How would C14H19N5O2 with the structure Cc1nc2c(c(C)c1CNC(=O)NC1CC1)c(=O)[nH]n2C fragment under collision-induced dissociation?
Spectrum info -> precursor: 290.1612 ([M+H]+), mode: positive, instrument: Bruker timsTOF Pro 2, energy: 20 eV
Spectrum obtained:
M/Z,Relative intensity,label
290.1619,100,C14H20N5O2+
190.0980,66,C10H12N3O+
233.1042,31,C11H13N4O2+
178.0981,25,C9H12N3O+
